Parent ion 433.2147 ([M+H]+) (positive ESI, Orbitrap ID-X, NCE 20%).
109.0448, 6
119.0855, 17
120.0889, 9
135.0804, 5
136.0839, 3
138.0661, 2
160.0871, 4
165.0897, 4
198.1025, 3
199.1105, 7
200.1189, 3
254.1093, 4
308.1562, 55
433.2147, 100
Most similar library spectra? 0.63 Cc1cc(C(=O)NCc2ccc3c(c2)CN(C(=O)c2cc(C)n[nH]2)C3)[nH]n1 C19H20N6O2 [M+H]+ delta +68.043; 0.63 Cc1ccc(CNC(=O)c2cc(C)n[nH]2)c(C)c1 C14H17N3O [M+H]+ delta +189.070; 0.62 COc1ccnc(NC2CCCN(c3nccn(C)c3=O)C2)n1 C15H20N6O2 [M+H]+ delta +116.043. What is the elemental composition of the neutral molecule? C24H25FN6O. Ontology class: Organoheterocyclic compounds / Benzimidazoles. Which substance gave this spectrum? Mizolastine. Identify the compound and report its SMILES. CN(c1nccc(=O)[nH]1)C1CCN(c2nc3ccccc3n2Cc2ccc(F)cc2)CC1.
